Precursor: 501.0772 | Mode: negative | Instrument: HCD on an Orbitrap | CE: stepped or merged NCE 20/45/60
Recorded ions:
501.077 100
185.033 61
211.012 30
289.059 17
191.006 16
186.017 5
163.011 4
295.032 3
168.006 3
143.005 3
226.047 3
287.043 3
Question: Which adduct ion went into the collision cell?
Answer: [M-H]-
Question: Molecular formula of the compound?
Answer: C24H12F6N4O2
Question: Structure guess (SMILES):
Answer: FC(F)(F)c1cc(NC(=O)c2cccc(C(=O)Nc3ccc(C#N)c(C(F)(F)F)c3)c2)ccc1C#N
Question: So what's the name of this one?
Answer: DJ-V-159
